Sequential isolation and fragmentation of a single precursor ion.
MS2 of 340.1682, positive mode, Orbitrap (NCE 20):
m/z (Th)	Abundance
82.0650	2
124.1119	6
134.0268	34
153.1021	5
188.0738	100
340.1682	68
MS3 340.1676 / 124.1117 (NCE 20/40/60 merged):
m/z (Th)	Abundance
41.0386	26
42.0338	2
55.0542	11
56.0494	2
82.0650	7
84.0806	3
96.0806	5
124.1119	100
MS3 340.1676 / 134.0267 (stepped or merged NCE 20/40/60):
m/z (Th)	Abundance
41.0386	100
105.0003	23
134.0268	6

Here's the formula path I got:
C16H26N3O3S+, minus C12H18N2O gives C4H8NO2S+
adduct: [M+H]+
formula: C16H25N3O3S
smiles: CC(C)(C)c1ccc(OCC2CCN(S(=O)(=O)C3CC3)C2)nn1
name: 3-tert-butyl-6-{[1-(cyclopropanesulfonyl)pyrrolidin-3-yl]methoxy}pyridazine
